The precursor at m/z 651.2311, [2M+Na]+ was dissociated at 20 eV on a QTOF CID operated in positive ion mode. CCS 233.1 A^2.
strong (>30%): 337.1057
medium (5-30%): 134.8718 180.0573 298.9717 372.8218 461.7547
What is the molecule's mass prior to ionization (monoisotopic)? 314.1201
Give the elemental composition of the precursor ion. C32H36N8NaO2S2+
What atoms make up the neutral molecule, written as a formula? C16H18N4OS
Rings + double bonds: 10
Does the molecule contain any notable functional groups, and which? amide, benzene ring, pyrazole, thiazole
Any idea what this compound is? N-[2-(4,5-dimethyl-1,3-thiazol-2-yl)propan-2-yl]-1H-indazole-7-carboxamide
Identify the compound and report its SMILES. Cc1nc(C(C)(C)NC(=O)c2cccc3cn[nH]c23)sc1C
